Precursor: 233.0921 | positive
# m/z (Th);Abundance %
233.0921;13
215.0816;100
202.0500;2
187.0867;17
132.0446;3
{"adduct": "[M+H]+", "candidate_formulas": "C12H12N2O3 (+0.1 ppm), C10H14F2N2S (+1.1 ppm), C7H13ClN6O (+3.8 ppm); 8 CHNOPSFCl formulas within 5 ppm", "formula": "C12H12N2O3", "fragments": "215.0816 C12H11N2O2+; 187.0867 C11H11N2O+", "rdbe": "8", "smiles": "Cn1c(CCC(=O)O)nc2ccccc2c1=O", "instrument": "Orbitrap ID-X", "collision_energy": "NCE 30"}
